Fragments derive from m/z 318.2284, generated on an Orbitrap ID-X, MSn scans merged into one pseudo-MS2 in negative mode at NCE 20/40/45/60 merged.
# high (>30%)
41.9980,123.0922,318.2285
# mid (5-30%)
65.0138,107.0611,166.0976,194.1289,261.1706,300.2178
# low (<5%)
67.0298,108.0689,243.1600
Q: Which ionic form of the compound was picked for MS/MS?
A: [M-H]-
Q: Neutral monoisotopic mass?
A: 319.2372
Q: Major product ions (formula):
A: 300.2178 C17H26N5-, 123.0922 C7H11N2-, 41.9980 CNO-
Q: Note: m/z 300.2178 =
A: C17H26N5-
Q: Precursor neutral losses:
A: H2O (water) to 300.2178
Q: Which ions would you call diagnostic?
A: 41.9980 = cyanate
Q: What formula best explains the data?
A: C17H29N5O
Q: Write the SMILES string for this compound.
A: CC1(C)CC(=NNC(=O)c2cc(C(C)(C)C)[nH]n2)CC(C)(C)N1
